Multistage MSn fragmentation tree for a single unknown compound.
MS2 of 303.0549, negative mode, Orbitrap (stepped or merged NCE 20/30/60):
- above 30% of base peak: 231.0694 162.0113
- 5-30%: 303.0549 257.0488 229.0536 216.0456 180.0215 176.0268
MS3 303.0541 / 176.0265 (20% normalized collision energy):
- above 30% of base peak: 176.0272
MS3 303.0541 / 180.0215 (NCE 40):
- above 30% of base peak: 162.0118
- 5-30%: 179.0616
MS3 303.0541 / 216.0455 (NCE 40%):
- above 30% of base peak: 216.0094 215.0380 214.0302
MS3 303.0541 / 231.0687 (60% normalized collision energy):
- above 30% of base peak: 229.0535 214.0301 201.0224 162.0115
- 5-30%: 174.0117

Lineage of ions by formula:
C15H12ClN2O3-, minus C2O3 gives C13H12ClN2-
ADDUCT	[M-H]-
FORMULA	C15H13ClN2O3
SMILES	O=C(O)CN(C(=O)c1ccnc2cc(Cl)ccc12)C1CC1
NAME	2-[1-(7-chloroquinolin-4-yl)-N-cyclopropylformamido]acetic acid
